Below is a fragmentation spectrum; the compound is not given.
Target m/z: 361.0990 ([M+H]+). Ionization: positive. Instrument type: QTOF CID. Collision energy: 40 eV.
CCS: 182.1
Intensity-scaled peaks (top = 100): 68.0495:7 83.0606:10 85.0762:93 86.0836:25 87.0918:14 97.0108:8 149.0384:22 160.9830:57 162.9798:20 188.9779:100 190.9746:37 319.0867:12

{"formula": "C15H21ClN2O4S", "smiles": "CCOc1cc(C)c(Cl)cc1S(=O)(=O)N1CCN(C(C)=O)CC1"}
